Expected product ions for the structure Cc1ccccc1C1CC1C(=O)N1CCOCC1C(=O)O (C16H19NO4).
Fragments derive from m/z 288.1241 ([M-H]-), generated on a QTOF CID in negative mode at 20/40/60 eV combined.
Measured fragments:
115.056	4
131.087	7
175.076	100
288.125	7
Collision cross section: 180.9
